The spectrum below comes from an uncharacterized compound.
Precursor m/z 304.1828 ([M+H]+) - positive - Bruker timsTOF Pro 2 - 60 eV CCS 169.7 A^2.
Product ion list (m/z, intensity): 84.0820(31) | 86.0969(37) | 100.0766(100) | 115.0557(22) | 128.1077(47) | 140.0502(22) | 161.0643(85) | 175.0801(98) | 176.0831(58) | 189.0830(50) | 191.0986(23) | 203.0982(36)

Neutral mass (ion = [M+H]+): 304.1828 - 1.0073 = 303.1755 Da.
How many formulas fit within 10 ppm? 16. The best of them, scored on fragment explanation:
C17H22FN3O +2.7 ppm, 95%
C10H19F2N9 +7.8 ppm, 54%
C12H25N5O2S +8.7 ppm, 78%
Since C17H22FN3O explains more fragment intensity than any rival, it was chosen (+2.7 ppm, RDBE 8).
Observed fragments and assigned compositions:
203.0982 C12H12FN2+, loss of C5H11NO
189.0830 C11H10FN2+, loss of C6H13NO
161.0643 C10H8FN+, loss of C7H15N2O
128.1077 C7H14NO+, loss of C10H9FN2
100.0766 C5H10NO+, loss of C12H13FN2
86.0969 C5H12N+, loss of C12H11FN2O
84.0820 C5H10N+, loss of C12H13FN2O
Candidate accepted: Cc1cc(NCCN2CCCOCC2)c2cccc(F)c2n1, C17H22FN3O.
